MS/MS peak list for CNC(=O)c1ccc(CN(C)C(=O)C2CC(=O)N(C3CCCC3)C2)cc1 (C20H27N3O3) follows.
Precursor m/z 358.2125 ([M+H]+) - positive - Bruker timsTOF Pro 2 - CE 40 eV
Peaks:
high (over 30%) at m/z 98.0973, 120.0816, 148.0763, 259.1085.
mid (5 to 30%) at m/z 96.0814, 119.0739, 147.0690, 188.0716, 202.0868, 214.0869, 230.0817, 242.0830, 261.1248, 277.1185, 327.1715.
low (up to 5%) at m/z 186.0923.
